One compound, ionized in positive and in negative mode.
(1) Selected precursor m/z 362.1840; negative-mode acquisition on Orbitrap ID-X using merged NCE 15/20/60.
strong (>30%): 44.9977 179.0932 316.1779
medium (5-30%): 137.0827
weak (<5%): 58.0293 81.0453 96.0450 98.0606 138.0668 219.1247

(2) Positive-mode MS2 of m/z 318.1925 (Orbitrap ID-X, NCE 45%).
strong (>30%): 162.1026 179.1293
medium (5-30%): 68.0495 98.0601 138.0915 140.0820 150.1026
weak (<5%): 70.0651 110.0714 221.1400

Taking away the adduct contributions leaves 317.1858 from 362.1840 as [M+HCOO]-; 317.1852 from 318.1925 as [M+H]+.
- Determine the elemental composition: C16H23N5O2
- Fragment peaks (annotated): from the [M+HCOO]- precursor, 316.1779 C16H22N5O2-; 179.0932 C8H11N4O-; 137.0827 C6H9N4-; 98.0606 C5H8NO-; 58.0293 C2H4NO-
- Translate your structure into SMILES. O=C(CC1CCCC(=O)N1)NCc1nnc(C2CC2)n1C1CC1
